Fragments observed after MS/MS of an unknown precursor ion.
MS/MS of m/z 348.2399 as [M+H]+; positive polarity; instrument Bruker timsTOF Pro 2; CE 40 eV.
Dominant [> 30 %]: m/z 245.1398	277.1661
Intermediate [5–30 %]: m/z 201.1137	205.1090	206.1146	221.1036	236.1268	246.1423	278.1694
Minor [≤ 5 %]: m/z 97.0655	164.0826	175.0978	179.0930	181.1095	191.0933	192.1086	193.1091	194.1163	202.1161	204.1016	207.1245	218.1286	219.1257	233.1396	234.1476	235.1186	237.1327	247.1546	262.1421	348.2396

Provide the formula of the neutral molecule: C18H29N5O2
2D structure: O(C)C1CC(CN2CCCC2)N(c2ccnc(N3CCOCC3)n2)C1
